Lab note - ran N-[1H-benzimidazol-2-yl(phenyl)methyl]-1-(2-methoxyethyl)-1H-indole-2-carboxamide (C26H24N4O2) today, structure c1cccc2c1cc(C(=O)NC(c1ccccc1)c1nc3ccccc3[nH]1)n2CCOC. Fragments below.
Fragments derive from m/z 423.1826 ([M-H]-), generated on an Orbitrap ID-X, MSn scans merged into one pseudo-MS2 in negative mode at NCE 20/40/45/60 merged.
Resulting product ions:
{"mz_array": [41.998,116.051,117.046,185.072,391.155,423.181], "intensity_array": [0.17,1.00,0.05,0.65,0.06,0.20], "assignment": ["CNO-","C8H6N-","C7H5N2-","C11H9N2O-","C25H19N4O-","C26H23N4O2-"]}
